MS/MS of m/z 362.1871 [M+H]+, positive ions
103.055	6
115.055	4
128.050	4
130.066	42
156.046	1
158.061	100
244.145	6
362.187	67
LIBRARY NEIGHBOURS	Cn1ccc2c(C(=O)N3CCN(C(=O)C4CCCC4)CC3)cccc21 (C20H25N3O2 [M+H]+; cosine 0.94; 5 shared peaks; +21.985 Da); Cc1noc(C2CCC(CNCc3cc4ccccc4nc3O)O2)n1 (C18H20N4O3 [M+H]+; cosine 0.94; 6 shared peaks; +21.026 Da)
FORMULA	C22H23N3O2
PRECURSOR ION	C22H24N3O2+
FRAGMENTS	244.145 C14H18N3O+; 158.061 C10H8NO+; 130.066 C9H8N+; 128.050 C9H6N+; 103.055 C8H7+
SMILES	O=C(Cc1ccccc1)N1CCN(Cc2cc3ccccc3[nH]c2=O)CC1
INSTRUMENT	Bruker timsTOF Pro 2
COLLISION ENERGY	20/40/60 eV combined
CCS	189.2
